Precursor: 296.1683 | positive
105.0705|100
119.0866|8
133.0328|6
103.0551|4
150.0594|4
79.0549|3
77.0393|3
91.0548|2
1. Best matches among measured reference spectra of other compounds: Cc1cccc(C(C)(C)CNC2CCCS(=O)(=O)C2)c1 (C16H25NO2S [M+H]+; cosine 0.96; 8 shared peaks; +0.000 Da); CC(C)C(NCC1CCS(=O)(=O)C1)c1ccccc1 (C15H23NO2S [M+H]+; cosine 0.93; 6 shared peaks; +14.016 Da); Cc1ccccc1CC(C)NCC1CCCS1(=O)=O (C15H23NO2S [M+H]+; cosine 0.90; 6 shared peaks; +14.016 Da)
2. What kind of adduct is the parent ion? [M+H]+
3. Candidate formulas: C16H25NO2S (+1.4 ppm), C13H26FNO3S (-2.4 ppm), C12H25NO7 (-7.0 ppm); 15 CHNOPSFCl formulas within 10 ppm
4. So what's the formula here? C16H25NO2S
5. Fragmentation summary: 150.0594 C5H12NO2S+, 133.0328 C5H9O2S+, 119.0866 C9H11+, 79.0549 C6H7+
6. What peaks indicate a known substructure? 77.0393 = phenyl
7. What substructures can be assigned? sulfone; secondary amine; benzene ring
8. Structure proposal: Cc1ccccc1C(C)(C)CNC1CCCS(=O)(=O)C1
9. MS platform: Bruker timsTOF Pro 2
10. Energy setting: 40 eV
11. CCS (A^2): 167.7
